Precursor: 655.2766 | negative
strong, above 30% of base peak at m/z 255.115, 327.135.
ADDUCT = [2M-H]-
FORMULA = C18H20N2O4
FRAGMENTS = 327.135 C18H19N2O4-; 255.115 C15H15N2O2-
SMILES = O=C(O)CCN(CC1CCCO1)C(=O)c1cncc2ccccc12
INSTRUMENT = Bruker timsTOF Pro 2
COLLISION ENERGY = 40 eV
CCS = 238.4
